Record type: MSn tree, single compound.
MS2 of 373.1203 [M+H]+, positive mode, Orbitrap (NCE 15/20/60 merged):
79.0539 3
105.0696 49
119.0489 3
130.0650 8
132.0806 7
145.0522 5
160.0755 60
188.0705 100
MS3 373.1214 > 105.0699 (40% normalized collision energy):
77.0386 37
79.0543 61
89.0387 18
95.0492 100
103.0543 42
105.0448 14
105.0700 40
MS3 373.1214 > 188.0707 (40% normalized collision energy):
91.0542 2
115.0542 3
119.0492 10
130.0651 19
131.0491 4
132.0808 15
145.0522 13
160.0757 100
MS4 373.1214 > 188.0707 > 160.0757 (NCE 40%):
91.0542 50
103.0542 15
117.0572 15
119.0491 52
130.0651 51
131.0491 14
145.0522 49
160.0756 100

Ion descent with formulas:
C19H21N2O4S+ -(C11H12N2O4S)-> C8H9+
C19H21N2O4S+ -(C8H11NO2S)-> C11H10NO2+ -(CO)-> C10H10NO+
Question: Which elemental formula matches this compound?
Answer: C19H20N2O4S
Question: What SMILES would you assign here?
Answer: Cc1ccccc1CS(=O)(=O)NC(=O)CN1CCc2ccccc2C1=O
